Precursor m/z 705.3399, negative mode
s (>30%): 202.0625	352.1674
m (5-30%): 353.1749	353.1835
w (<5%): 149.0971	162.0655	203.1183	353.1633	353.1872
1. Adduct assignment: [2M-H]-
2. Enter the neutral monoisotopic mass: 353.1739
3. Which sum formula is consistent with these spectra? C20H23N3O3
4. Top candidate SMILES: Cc1ccnc2c1NC(=O)CN2C(=O)COc1ccccc1C(C)(C)C
5. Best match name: 4-[2-(2-tert-butylphenoxy)acetyl]-8-methyl-1H,2H,3H,4H-pyrido[2,3-b]pyrazin-2-one
6. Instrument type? Bruker timsTOF Pro 2
7. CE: stepped 20/40/60 eV
8. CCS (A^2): 262.2
